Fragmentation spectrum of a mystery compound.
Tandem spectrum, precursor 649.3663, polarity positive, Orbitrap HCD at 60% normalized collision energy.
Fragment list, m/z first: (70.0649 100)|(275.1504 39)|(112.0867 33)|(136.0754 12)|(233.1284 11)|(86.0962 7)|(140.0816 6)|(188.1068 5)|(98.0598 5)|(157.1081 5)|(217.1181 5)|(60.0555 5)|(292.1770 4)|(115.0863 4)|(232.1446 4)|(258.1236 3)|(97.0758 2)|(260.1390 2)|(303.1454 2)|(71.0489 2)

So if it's [M+H]+, the molecule itself is 649.3663 - 1.0073 = 648.3590 Da.
Only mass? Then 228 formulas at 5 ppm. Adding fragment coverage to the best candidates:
C31H47ClF2N10O -0.1 ppm, 98%
C28H50F2N8O5S -0.4 ppm, 100%
C32H53N6O4PS +0.6 ppm, 100%
C31H46F6N6O2 +0.6 ppm, 98%
C30H48N8O8 -0.8 ppm, 100%
Tied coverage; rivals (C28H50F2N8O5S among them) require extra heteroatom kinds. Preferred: C30H48N8O8, -0.8 ppm, RDBE 11.
Main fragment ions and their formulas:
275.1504 C14H19N4O2+, loss of C16H30N4O6
233.1284 C13H17N2O2+, loss of C17H32N6O6
136.0754 C8H10NO+, loss of C22H39N7O7; tyrosine immonium
112.0867 C5H10N3+, loss of C25H39N5O8
70.0649 C4H8N+, loss of C26H41N7O8; pyrrolinium (proline/pyrrolidine immonium)
Fragments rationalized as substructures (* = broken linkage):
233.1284 *CCCC(N)C(=O)NC(*)Cc1ccc(O)cc1
136.0754 *NC(*)Cc1ccc(O)cc1
Thus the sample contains proctolin (C30H48N8O8), drawn as CC(C)CC(NC(=O)C(Cc1ccc(O)cc1)NC(=O)C(N)CCCN=C(N)N)C(=O)N1CCCC1C(=O)NC(C(=O)O)C(C)O.
